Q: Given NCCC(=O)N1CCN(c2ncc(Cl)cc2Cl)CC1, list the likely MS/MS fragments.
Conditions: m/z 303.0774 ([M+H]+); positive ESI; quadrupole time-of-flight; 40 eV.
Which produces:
**over 30%** 188.9986 [C7H7Cl2N2+]
**5 to 30%** 215.0145 [C9H9Cl2N2+],216.0105 [C8H8Cl2N3+],232.0408 [C9H12Cl2N3+],258.0201 [C10H10Cl2N3O+]
**up to 5%** 145.9566 [C5H2Cl2N+],153.0220 [C7H6ClN2+],162.9826 [C5H5Cl2N2+],186.9825 [C7H5Cl2N2+],230.0252 [C9H10Cl2N3+],286.0512 [C12H14Cl2N3O+]
CCS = 173.9
